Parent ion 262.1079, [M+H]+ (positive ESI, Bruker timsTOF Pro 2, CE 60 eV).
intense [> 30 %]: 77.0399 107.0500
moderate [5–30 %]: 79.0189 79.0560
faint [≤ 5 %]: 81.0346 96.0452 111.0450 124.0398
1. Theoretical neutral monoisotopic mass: 261.1001
2. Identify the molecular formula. C14H15NO4
3. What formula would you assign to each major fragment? 107.0500 C7H7O+, 79.0560 C6H7+, 77.0399 C6H5+
4. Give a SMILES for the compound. COCc1ccc(C(=O)NCc2ccc(O)cc2)o1
5. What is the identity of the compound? N-[(4-hydroxyphenyl)methyl]-5-(methoxymethyl)furan-2-carboxamide
